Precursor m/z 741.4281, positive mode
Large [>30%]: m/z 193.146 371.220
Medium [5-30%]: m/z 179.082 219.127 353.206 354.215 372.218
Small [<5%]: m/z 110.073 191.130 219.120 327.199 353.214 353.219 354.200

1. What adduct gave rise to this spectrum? [2M+H]+
2. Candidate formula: C19H26N6O2
3. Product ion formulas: 371.220 C19H27N6O2+, 193.146 C10H17N4+, 179.082 C9H11N2O2+, 110.073 C5H8N3+
4. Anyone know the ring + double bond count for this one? 10
5. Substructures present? amide, piperidine, pyrazole
6. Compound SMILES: CC1Cc2c(C(=O)N3CCC(c4nncn4C4CC4)CC3)n[nH]c2C(C)O1
7. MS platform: Bruker timsTOF Pro 2
8. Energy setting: 60 eV
9. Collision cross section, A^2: 272.9
